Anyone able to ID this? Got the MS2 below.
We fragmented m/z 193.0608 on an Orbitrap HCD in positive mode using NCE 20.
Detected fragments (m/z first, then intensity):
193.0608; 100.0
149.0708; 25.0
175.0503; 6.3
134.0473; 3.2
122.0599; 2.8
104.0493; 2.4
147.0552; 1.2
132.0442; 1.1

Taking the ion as [M+H]+, the neutral mass is 193.0608 - 1.0073 = 192.0535 Da.
Within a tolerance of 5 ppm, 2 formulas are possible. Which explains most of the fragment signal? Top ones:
C9H8N2O3 +0.2 ppm, 100%
C7H10F2N2S +1.3 ppm, 0%
Only C9H8N2O3 explains m/z 149.0708, assigning it to C8H9N2O+; C7H10F2N2S does not.
Assigned: C9H8N2O3; ppm error +0.2; rings + double bonds 7.
Consistent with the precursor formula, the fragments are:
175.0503 C9H7N2O2+, loss of water (H2O)
149.0708 C8H9N2O+, loss of carbon dioxide (CO2)
134.0473 C7H6N2O+, loss of C2H3O2
Pretty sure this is 7-hydroxy-1-methyl-1H-indazole-5-carboxylic acid, C9H8N2O3, SMILES OC(=O)c1cc(O)c2c(cnn2C)c1.
